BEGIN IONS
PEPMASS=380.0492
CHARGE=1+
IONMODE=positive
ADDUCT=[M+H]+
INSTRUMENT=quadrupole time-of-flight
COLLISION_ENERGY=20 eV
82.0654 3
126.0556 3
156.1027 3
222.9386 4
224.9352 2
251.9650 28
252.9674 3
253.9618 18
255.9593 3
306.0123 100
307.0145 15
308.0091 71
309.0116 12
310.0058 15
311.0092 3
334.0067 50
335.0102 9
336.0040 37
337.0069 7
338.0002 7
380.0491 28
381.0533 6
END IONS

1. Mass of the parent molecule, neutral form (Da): 379.0412
2. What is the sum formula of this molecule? C15H19Cl2NO4S
3. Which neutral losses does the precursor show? C2H6O (ethanol) to 334.0067
4. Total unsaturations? 6
5. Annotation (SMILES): CCOC(=O)C1CCN(S(=O)(=O)c2cc(C)c(Cl)cc2Cl)CC1
